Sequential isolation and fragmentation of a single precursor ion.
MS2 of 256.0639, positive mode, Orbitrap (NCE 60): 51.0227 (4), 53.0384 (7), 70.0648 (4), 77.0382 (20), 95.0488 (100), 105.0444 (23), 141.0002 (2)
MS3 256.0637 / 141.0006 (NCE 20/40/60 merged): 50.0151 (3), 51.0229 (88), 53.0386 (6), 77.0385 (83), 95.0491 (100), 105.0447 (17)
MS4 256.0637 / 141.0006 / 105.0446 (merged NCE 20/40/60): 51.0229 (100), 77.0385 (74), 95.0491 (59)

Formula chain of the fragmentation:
C11H14NO4S+, minus C5H9NO2 gives C6H5O2S+
adduct	[M+H]+
formula	C11H13NO4S
smiles	O=C(O)C1CCCN1S(=O)(=O)c1ccccc1
